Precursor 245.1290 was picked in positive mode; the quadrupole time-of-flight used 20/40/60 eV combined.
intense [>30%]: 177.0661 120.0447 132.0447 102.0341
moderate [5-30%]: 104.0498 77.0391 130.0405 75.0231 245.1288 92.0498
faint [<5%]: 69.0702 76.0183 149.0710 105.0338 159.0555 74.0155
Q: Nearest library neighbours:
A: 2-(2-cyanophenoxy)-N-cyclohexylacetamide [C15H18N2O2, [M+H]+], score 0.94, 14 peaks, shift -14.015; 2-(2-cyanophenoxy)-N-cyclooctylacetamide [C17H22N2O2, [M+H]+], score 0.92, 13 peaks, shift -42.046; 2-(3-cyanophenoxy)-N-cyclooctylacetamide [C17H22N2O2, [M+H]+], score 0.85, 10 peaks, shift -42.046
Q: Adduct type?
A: [M+H]+
Q: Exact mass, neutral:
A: 244.1212
Q: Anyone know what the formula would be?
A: C14H16N2O2
Q: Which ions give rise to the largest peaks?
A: 177.0661 C9H9N2O2+, 132.0447 C8H6NO+, 120.0447 C7H6NO+, 104.0498 C7H6N+, 102.0341 C7H4N+
Q: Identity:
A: 2-(2-cyanophenoxy)-N-cyclopentylacetamide
Q: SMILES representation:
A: C1CCCC1NC(=O)COc1ccccc1C#N
